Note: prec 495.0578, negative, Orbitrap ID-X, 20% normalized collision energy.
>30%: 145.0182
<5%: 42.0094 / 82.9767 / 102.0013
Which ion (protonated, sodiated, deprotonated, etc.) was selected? [M-H]-
Neutral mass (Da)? 496.0646
What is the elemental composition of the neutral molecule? C15H18F2N6O7S2
Which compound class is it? Organic acids and derivatives > Carboxylic acids and derivatives > Amino acids, peptides, and analogues
Structure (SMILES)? COC1(NC(=O)CSC(F)F)C(=O)N2C(C(=O)O)=C(CSc3nnnn3CCO)COC21
Putative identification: Flomoxef
